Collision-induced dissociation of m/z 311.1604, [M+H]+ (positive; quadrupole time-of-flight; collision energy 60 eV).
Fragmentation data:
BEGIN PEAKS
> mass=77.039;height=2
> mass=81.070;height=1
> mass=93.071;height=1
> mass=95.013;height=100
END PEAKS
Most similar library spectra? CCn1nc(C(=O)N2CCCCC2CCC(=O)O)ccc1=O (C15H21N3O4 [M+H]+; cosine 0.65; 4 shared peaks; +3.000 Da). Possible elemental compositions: C11H18F4N6 (+0.7 ppm), C15H22N2O5 (+0.8 ppm), C13H27FN2OS2 (-5.7 ppm), C11H18N8O3 (+9.5 ppm); 29 CHNOPSFCl formulas within 10 ppm. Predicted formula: C15H22N2O5. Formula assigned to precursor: C15H23N2O5+. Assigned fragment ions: 95.013 C5H3O2+. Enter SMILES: C(CNC(=O)C(C)NC(=O)c1ccco1)(CC(C)C)C(=O)O.
